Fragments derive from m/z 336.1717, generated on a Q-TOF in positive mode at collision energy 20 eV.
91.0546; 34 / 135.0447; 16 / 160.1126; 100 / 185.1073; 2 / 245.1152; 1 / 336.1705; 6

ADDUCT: [M+H]+
FORMULA: C20H21N3O2
SMILES: COc1ccc(-c2nc(CN(Cc3ccccc3)C3CC3)no2)cc1
